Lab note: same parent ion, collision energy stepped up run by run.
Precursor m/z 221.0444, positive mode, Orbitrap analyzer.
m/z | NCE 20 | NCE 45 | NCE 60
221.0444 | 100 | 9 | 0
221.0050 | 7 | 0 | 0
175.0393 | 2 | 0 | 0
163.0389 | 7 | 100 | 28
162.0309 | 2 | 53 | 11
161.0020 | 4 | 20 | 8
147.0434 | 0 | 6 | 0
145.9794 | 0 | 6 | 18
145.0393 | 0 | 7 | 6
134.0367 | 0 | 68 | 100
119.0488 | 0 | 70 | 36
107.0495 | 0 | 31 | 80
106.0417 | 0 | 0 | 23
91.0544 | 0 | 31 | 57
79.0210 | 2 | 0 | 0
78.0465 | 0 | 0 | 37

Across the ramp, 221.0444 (C11H9O5+) is the base peak at the low end and 134.0367 (C8H6O2+) at the high end.
adduct	[M+H]+
fragments	163.0389 C9H7O3+, 162.0309 C9H6O3+, 134.0367 C8H6O2+, 119.0488 C8H7O+
formula	C11H8O5
class	Coumarins and derivatives
smiles	O=C(O)COc1ccc2ccc(=O)oc2c1
